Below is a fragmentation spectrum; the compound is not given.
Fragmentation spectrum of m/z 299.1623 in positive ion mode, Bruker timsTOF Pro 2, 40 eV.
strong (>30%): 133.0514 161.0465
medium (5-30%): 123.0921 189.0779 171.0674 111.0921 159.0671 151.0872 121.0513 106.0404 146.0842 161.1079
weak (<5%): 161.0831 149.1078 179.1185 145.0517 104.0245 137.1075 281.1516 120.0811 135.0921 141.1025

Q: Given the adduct [M+H]+, what is the neutral mass? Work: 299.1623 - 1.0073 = 298.1550 Da.
Candidates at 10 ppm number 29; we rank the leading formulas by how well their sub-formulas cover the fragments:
C15H18N6O +2.7 ppm, 99%
C12H19FN6O2 -1.1 ppm, 67%
C13H23N4O2P -2.8 ppm, 67%
C12H22N6OS -8.6 ppm, 67%
C7H20ClFN10 +1.8 ppm, 36%
The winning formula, C15H18N6O, shows a +2.7 ppm deviation and RDBE 10.
Annotated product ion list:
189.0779 C9H9N4O+, loss of C6H10N2
171.0674 C9H7N4+, loss of C6H12N2O
161.0465 C7H5N4O+, loss of C8H14N2
159.0671 C8H7N4+, loss of C7H12N2O
133.0514 C6H5N4+, loss of C9H14N2O
123.0921 C7H11N2+, loss of C8H8N4O
111.0921 C6H11N2+, loss of C9H8N4O
Portions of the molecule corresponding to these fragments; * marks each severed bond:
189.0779 *C1OCCC1Nc1nccc(C#N)n1
159.0671 *CCC(*)Nc1nccc(C#N)n1
133.0514 *C(*)Nc1nccc(C#N)n1
123.0921 *C(*)c1c(C)nn(C)c1C
Which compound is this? 2-{[(2R,3S)-2-(1,3,5-trimethyl-1H-pyrazol-4-yl)oxolan-3-yl]amino}pyrimidine-4-carbonitrile, C15H18N6O, SMILES Cc1nn(C)c(C)c1C1OCCC1Nc1nccc(C#N)n1.
